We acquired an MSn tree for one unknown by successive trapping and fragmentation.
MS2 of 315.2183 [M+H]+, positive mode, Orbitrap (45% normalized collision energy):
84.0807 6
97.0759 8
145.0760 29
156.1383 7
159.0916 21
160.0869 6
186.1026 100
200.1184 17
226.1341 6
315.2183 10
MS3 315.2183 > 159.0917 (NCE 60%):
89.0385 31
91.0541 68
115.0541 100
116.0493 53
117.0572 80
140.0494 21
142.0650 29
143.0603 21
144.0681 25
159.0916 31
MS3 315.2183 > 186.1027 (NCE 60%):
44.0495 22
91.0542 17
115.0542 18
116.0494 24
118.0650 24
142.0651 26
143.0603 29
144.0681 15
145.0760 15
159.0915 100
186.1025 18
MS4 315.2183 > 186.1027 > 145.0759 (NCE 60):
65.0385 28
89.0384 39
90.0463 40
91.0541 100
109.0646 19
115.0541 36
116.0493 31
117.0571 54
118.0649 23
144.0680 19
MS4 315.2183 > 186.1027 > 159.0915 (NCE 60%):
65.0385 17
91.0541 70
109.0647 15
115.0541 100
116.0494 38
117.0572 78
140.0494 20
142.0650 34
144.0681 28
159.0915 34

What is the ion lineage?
C18H27N4O+ -(C7H15NO)-> C11H12N3+ -(C2H3N)-> C9H9N2+
C18H27N4O+ -(C7H15NO)-> C11H12N3+ -(CHN)-> C10H11N2+
- Determine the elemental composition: C18H26N4O
- Enter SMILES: Cc1ccc2ncnc(N3CCN(CC(C)(C)O)CC3C)c2c1
